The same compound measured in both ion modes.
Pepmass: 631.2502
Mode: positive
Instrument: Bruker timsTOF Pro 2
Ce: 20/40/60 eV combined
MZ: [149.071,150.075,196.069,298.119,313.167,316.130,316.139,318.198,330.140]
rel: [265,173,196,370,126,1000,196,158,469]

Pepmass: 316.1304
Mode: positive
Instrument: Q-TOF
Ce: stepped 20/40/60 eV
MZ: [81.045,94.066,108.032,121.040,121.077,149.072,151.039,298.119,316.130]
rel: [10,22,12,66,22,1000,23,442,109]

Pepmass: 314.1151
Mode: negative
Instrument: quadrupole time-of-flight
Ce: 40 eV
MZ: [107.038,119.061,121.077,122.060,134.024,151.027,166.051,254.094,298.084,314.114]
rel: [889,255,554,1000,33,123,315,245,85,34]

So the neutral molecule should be 315.1215 from 631.2502 as [2M+H]+; 315.1231 from 316.1304 as [M+H]+; 315.1224 from 314.1151 as [M-H]-.
Which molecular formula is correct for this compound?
C16H17N3O4
Which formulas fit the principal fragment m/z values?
from the [M+H]+ precursor, 298.119 C16H16N3O3+; 149.072 C8H9N2O+; 121.040 C6H5N2O+
Please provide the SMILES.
COc1cc(NC(=O)c2cnn3c2CCCC3)ccc1C(=O)O
